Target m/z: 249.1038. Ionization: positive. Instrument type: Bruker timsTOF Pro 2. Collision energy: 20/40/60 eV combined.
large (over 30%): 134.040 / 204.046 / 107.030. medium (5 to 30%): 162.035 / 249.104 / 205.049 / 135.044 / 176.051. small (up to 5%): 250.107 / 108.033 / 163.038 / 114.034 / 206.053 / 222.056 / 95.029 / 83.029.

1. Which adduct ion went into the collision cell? [M+H]+
2. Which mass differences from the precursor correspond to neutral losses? C2H7N (dimethylamine or ethylamine) to 204.046
3. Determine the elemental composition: C13H13FN2O2
4. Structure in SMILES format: Cc1oc(-c2ccccc2F)nc1C(=O)N(C)C
